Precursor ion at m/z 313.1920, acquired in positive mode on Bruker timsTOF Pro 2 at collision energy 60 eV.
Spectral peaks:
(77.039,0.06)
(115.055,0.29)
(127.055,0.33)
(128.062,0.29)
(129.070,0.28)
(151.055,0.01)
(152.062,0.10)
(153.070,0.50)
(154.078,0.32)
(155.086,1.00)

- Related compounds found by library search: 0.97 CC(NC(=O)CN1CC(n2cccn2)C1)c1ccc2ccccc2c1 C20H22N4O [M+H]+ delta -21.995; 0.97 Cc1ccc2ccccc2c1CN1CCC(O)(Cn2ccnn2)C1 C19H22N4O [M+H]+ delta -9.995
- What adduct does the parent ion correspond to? [M+H]+
- From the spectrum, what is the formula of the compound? C19H24N2O2
- Suggested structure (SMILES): Cc1ccc2ccccc2c1CN1CCCC(O)(CC(N)=O)C1
- Identified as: 2-{3-hydroxy-1-[(2-methylnaphthalen-1-yl)methyl]piperidin-3-yl}acetamide
